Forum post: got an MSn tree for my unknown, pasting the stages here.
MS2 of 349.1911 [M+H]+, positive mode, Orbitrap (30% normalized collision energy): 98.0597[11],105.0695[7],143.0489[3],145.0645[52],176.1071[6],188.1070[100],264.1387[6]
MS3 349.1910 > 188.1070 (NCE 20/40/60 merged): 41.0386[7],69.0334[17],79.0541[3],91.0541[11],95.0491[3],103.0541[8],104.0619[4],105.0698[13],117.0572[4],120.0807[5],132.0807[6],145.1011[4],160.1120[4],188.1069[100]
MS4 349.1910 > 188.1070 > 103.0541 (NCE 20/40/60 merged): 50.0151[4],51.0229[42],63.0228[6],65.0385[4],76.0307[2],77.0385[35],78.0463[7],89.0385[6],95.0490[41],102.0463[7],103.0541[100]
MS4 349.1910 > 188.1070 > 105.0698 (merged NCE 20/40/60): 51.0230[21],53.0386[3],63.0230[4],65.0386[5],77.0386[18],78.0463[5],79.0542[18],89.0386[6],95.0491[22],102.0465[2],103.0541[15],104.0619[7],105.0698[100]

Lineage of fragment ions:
C22H25N2O2+ -(C10H11NO)-> C12H14NO+ -(C4H7NO)-> C8H7+
C22H25N2O2+ -(C10H11NO)-> C12H14NO+ -(C4H5NO)-> C8H9+
1. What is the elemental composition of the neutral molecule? C22H24N2O2
2. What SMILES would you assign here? C1CCc2cccc(C(=O)NCc3ccc(CN4CCCC4=O)cc3)c21
